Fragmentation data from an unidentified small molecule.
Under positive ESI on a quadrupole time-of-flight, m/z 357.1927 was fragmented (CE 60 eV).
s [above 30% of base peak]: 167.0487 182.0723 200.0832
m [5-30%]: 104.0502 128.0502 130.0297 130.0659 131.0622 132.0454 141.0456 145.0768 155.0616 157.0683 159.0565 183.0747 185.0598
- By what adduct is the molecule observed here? [M+H]+
- Neutral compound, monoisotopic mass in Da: 356.1848
- Neutral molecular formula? C19H24N4O3
- What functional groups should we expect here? urea; benzene ring; morpholine; pyrazole
- Connectivity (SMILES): c1ccccc1-c1nn(C)cc1NC(=O)N1CCOC2(CCOCC2)C1
